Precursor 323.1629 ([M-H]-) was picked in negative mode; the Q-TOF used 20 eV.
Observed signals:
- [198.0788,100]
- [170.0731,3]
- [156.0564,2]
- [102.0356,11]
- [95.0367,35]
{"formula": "C17H20N6O", "smiles": "N#Cc1ccc(Cn2cnc(NC(=O)NCCC3CCC3)n2)cc1"}
